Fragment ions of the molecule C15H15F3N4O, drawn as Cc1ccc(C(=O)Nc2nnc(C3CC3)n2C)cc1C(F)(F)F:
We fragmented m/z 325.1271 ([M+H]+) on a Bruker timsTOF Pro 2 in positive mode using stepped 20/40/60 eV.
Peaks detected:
DOMINANT, above 30% of base peak:
325.129 [C15H16F3N4O+]; 187.038 [C9H6F3O+]; 159.042 [C8H6F3+]
INTERMEDIATE, 5-30%:
109.045; 119.030 [C8H4F+]
MINOR, below 5%:
139.036 [C8H5F2+]
